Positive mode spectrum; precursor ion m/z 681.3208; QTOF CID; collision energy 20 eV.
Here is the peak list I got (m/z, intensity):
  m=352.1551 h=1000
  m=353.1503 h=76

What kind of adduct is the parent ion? [2M+Na]+. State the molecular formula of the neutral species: C17H20FN5O.
